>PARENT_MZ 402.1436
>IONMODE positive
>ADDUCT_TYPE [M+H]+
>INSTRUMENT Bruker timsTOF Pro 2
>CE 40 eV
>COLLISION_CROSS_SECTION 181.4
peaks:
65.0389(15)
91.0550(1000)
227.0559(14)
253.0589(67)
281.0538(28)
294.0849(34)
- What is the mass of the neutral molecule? 401.1351
- Formula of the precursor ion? C21H19F3N3O2+
- Determine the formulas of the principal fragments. 294.0849 C14H11F3N3O+, 253.0589 C12H8F3N2O+
- Fragment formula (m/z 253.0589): C12H8F3N2O+
- What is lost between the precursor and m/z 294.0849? C7H8O
- Anyone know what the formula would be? C21H18F3N3O2
- Rings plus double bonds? 13
- functional_groups: amide, benzene ring, trifluoromethyl
- Resolved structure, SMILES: Cc1cc(=O)c(C(=O)N(C)Cc2ccccc2)nn1-c1ccccc1C(F)(F)F
